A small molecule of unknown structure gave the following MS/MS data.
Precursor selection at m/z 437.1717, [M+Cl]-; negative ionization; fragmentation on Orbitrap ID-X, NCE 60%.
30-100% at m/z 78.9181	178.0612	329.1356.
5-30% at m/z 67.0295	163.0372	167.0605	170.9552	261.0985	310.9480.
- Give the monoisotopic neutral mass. 402.2016
- Best-matching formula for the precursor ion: C19H26ClN6O4-
- What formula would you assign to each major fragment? 329.1356 C15H17N6O3-; 261.0985 C12H13N4O3-; 67.0295 C3H3N2-
- Give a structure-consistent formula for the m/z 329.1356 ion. C15H17N6O3-
- What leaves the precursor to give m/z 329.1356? C4H9ClO
- Composition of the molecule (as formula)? C19H26N6O4
- Note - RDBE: 10
- What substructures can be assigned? amide; methoxy; imidazole; pyrimidine
- Annotated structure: COCCCn1c(C(=O)NCCCn2ccnc2)cc2c(=O)n(C)c(=O)n(C)c21
